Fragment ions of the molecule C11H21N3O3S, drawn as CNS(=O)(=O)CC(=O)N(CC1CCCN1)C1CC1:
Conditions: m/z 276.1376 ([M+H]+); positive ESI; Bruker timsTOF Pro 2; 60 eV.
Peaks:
  [65.039, 2] = C5H5+
  [67.055, 5] = C5H7+
  [68.050, 16] = C4H6N+
  [70.066, 11] = C4H8N+
  [80.050, 6] = C5H6N+
  [82.066, 28] = C5H8N+
  [83.073, 10] = C5H9N+
  [84.081, 100] = C5H10N+
  [96.081, 11] = C6H10N+
  [108.081, 3] = C7H10N+
  [120.082, 2] = C8H10N+
  [121.077, 3] = C7H9N2+
  [135.092, 3] = C8H11N2+
  [140.071, 5]
  [163.123, 6] = C10H15N2+
  [165.139, 4] = C10H17N2+
CCS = 157.6
